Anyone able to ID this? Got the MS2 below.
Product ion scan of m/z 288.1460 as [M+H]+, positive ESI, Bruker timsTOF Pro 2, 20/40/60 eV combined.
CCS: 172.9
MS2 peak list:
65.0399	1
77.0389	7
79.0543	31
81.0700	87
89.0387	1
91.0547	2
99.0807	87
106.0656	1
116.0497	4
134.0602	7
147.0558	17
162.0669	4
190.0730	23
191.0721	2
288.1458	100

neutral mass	287.1382
precursor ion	C14H18N5O2+
formula	C14H17N5O2
groups	amide, benzene ring
smiles	NC(=O)c1ccc(-c2nnn(CC3CCCCO3)n2)cc1
